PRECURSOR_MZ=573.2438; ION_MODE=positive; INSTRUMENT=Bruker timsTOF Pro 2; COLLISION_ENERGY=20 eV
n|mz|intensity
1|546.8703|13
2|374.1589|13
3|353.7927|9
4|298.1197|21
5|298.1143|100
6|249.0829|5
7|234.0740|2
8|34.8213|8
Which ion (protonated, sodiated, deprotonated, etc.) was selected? [2M+Na]+. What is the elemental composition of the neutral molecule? C14H17N3O3.
